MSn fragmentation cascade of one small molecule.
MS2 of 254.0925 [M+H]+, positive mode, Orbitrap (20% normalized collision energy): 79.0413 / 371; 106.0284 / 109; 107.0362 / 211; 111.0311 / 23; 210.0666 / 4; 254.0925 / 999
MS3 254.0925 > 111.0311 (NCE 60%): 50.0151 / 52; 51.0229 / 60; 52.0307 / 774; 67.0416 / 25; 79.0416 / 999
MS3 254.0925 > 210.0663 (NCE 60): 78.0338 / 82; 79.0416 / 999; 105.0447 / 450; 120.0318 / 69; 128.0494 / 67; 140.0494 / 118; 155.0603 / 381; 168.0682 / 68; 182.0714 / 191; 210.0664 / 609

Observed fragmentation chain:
C14H12N3O2+ -(C2H4O)-> C12H8N3O+
Composition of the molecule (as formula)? C14H11N3O2. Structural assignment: COc1ccccc1-c1noc(-c2ccncc2)n1.
